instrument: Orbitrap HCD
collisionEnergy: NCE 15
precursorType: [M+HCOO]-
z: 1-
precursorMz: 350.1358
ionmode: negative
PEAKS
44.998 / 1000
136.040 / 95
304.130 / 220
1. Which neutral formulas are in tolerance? C15H19N3O4 (+0.1 ppm), C10H22F3N3O2S (-2.9 ppm), C10H20ClN7O2 (+2.9 ppm), C12H20FN3O5 (-3.6 ppm); 14 CHNOPSFCl formulas within 5 ppm
2. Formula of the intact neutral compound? C15H19N3O4
3. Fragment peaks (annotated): 304.130 C15H18N3O4-; 136.040 C7H6NO2-
4. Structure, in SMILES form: CC1CCNC(=O)C1NC(=O)COc1ccc(C(N)=O)cc1
